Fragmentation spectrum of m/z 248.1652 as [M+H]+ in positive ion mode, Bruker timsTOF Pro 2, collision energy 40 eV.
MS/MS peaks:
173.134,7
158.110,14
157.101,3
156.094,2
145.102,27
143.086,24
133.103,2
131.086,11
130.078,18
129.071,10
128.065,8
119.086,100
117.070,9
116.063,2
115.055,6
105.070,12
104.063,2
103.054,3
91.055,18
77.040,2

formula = C15H21NO2
smiles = Cc1cccc(C2CCCCN2CC(=O)O)c1C
